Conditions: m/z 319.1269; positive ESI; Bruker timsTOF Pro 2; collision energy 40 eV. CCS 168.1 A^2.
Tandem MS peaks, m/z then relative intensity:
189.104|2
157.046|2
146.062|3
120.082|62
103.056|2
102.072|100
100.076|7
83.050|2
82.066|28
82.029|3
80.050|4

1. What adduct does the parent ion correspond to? [M+H]+
2. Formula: C14H17F3N2O3
3. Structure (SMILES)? O=C(NCCOc1ccc(F)cc1F)N1CC(F)CC1CO
